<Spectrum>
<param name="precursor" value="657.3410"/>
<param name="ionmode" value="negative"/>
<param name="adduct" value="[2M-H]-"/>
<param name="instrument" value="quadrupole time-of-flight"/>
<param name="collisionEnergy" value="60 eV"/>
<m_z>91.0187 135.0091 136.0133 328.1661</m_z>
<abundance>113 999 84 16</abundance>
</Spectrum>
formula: C18H23N3O3
precursor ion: C36H45N6O6-
fragments: 135.0091 C7H3O3-, 91.0187 C6H3O-
groups: amide, phenol, benzene ring, piperidine, pyrazole
smiles: n1c(C)cc(C)n1CC1CCN(C(=O)c2c(O)cccc2O)CC1
name: 2-{4-[(3,5-dimethyl-1H-pyrazol-1-yl)methyl]piperidine-1-carbonyl}benzene-1,3-diol
